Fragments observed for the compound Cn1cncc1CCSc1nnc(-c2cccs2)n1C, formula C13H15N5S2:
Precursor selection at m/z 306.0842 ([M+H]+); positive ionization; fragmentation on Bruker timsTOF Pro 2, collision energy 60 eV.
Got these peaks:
67.042  8%
68.050  12%
80.050  4% C5H6N+
81.045  3% C4H5N2+
81.058  4%
82.066  11%
94.053  3% C5H6N2+
96.069  2% C5H8N2+
109.076  100% C6H9N2+
141.048  2% C6H9N2S+
Collision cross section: 169.3
